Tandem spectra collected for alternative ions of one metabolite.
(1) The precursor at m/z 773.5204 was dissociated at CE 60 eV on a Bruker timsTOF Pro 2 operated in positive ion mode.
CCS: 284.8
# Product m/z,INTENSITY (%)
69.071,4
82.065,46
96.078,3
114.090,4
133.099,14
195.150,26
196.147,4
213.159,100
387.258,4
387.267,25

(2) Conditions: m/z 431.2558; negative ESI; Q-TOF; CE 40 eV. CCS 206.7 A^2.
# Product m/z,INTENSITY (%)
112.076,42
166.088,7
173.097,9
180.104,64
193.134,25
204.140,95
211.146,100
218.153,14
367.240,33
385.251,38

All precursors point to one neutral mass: 386.2566 from 773.5204 as [2M+H]+, 386.2576 from 431.2558 as [M+HCOO]-.
{"formula": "C23H34N2O3", "fragments": "from the [M+HCOO]- precursor, 385.251 C23H33N2O3-; 211.146 C11H19N2O2-; 204.140 C13H18NO-; 180.104 C10H14NO2-; 112.076 C6H10NO-", "smiles": "CC(C)C(CC(=O)N1CCC(O)(CNC(=O)C2(C)CCC2)C1)c1ccccc1", "name": "N-{[3-hydroxy-1-(4-methyl-3-phenylpentanoyl)pyrrolidin-3-yl]methyl}-1-methylcyclobutane-1-carboxamide"}
